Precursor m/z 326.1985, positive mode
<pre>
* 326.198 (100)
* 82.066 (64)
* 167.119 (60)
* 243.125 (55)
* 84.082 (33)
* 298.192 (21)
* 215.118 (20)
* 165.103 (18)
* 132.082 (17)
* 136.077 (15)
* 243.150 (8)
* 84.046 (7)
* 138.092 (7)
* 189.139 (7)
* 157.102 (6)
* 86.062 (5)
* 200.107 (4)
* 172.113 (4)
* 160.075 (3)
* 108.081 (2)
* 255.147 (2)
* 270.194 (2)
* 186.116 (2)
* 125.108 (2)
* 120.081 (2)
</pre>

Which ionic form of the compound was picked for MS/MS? [M+H]+
Possible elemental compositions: C17H28ClN3O (-2.7 ppm), C18H23N5O (+3.0 ppm), C12H25F2N5O3 (-4.1 ppm), C18H31NS2 (+4.4 ppm), C16H33Cl2NO (-8.3 ppm); 20 CHNOPSFCl formulas within 10 ppm
Best-fit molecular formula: C18H23N5O
Putative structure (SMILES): Cc1c(C(=O)N2CCc3ccccc3C2)nnn1C1CCNCC1
MS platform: Bruker timsTOF Pro 2
CE: 20 eV
Collision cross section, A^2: 192.4
